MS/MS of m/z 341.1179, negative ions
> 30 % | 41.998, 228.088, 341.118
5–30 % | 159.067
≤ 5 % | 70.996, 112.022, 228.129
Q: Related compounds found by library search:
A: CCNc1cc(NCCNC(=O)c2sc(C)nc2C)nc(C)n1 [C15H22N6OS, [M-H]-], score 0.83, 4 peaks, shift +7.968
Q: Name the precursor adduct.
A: [M-H]-
Q: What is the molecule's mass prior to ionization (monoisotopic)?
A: 342.1263
Q: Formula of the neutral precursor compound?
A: C16H18N6OS
Q: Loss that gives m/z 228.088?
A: C5H7NS
Q: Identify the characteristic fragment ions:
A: 41.998 = cyanate
Q: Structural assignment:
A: Cc1nc(C)c(C(=O)NCCNc2cc(-n3cccc3)ncn2)s1
Q: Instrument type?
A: Orbitrap ID-X
Q: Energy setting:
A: 20% (normalized)
